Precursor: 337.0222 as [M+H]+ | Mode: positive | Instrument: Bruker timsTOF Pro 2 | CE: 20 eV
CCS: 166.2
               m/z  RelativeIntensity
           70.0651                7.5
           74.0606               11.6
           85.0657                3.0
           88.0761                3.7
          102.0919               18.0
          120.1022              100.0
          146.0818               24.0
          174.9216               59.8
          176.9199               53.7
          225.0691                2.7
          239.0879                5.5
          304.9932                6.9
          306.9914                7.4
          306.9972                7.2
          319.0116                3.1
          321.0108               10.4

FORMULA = C11H17BrN2O3S
FRAGMENTS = 174.9216 C5H4BrS+; 146.0818 C6H12NO3+; 120.1022 C5H14NO2+
SMILES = Brc1ccc(CNC(=O)NC(CO)CCOC)s1
